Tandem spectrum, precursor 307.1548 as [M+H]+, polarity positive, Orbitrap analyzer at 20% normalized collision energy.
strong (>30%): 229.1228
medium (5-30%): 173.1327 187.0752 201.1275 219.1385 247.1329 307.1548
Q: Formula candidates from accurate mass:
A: C8H16F2N10O (-0.5 ppm), C18H18N4O (-1.8 ppm), C17H22O5 (+2.6 ppm); 13 CHNOPSFCl formulas within 5 ppm
Q: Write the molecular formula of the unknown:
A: C17H22O5
Q: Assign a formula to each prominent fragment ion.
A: 247.1329 C15H19O3+, 229.1228 C15H17O2+, 201.1275 C14H17O+
Q: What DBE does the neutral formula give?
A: 7
Q: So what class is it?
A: Terpene lactones
Q: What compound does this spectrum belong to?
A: (9a-hydroxy-3,8a-dimethyl-5-methylidene-2-oxo-4,4a,6,7,8,9-hexahydrobenzo[f][1]benzofuran-8-yl) acetate
Q: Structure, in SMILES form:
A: C=C1CCC(OC(C)=O)C2(C)CC3(O)OC(=O)C(C)=C3CC12
Q: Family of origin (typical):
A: Apiaceae
